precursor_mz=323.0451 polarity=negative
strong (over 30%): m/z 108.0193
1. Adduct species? [M-H]-
2. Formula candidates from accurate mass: C15H9ClN6O (-0.8 ppm), C8H16F3N2O4PS (+1.0 ppm), C10H20ClF2O3PS (-1.1 ppm), C10H6F2N8O3 (-2.2 ppm), C11H18FN2O2PS2 (-2.3 ppm); 48 CHNOPSFCl formulas within 5 ppm
3. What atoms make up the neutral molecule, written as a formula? C15H9ClN6O
4. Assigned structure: N#Cc1ccc(Cl)c(C(=O)Nc2cnn(-c3ncccn3)c2)c1
5. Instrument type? Orbitrap ID-X
6. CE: NCE 60
